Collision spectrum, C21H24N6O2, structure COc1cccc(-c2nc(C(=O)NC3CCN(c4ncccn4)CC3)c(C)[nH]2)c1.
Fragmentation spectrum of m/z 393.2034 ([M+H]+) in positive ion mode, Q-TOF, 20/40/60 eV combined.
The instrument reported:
strong (>30%): 108.0563 162.1035 215.0824 393.2039
medium (5-30%): 134.0721 160.0772 179.1306 200.0587 233.0934
